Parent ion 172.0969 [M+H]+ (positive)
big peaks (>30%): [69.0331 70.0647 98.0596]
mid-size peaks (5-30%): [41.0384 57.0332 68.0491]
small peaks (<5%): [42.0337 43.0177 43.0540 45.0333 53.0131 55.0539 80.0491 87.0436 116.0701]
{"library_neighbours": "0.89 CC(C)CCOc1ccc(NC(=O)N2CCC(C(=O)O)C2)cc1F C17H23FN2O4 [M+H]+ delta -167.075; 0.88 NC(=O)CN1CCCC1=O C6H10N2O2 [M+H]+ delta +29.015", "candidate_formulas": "C8H13NO3 (+0.5 ppm)", "formula": "C8H13NO3", "fragments": "98.0596 C5H8NO+, 70.0647 C4H8N+, 69.0331 C4H5O+, 68.0491 C4H6N+, 57.0332 C3H5O+", "smiles": "CCC(=O)N1CCC(C(=O)O)C1", "instrument": "Orbitrap ID-X", "collision_energy": "60% (normalized)"}
